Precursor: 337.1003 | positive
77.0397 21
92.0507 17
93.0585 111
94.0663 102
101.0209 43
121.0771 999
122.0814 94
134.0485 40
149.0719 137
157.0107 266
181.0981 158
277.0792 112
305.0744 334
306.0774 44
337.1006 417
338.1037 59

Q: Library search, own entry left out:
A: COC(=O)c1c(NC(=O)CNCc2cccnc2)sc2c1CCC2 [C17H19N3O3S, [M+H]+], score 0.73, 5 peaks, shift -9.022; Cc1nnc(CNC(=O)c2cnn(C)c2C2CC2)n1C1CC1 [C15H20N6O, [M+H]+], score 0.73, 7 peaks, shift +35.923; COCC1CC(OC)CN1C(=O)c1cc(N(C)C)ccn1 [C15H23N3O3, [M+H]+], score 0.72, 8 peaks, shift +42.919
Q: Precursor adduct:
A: [M+H]+
Q: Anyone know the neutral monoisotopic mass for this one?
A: 336.0922
Q: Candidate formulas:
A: C9H21ClN2O9 (-1.6 ppm), C16H14F2N2O4 (+2.6 ppm), C10H16F4N2O6 (-4.2 ppm); 95 CHNOPSFCl formulas within 10 ppm
Q: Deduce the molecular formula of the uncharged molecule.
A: C16H14F2N2O4
Q: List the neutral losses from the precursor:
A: CH4O (methanol) to 305.0744
Q: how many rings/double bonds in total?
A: 10
Q: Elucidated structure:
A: COC(=O)N(C)c1ccc(NC(=O)c2c(O)cc(F)cc2F)cc1
Q: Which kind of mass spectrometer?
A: Bruker timsTOF Pro 2
Q: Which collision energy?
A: stepped 20/40/60 eV
Q: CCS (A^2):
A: 180.8
